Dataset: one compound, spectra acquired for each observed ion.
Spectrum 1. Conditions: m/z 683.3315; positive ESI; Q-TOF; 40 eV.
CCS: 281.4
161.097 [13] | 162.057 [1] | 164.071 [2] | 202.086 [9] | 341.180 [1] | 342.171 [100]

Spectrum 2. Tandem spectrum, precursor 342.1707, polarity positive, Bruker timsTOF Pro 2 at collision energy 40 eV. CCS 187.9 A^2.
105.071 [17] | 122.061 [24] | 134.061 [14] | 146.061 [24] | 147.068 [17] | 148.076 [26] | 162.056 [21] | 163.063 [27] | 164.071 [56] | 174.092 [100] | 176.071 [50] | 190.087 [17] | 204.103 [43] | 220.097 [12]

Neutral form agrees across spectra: 341.1621 from 683.3315 as [2M+H]+; 341.1634 from 342.1707 as [M+H]+.
Neutral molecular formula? C20H23NO4
Top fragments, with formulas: from the [M+H]+ precursor, 204.103 C12H14NO2+; 176.071 C10H10NO2+; 174.092 C11H12NO+; 164.071 C9H10NO2+; 163.063 C9H9NO2+
Connectivity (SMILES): c1cc(OCC(O)COc2ccc3c(c2)CCC(=O)N3)ccc1CC
